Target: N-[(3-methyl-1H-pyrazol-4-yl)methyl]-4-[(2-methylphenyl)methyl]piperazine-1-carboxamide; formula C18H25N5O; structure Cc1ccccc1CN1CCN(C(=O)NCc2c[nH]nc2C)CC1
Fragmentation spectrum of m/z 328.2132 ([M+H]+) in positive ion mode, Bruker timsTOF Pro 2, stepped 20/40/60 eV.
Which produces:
191.1557 100 C12H19N2+
105.0706 79 C8H9+
95.0610 8 C5H7N2+
77.0392 5 C6H5+
79.0549 5 C6H7+
103.0550 4 C8H7+
217.1347 4 C13H17N2O+
246.1606 4 C14H20N3O+
83.0609 3 C4H7N2+
234.1605 3 C13H20N3O+
85.0766 2 C4H9N2+
Collision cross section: 177.9
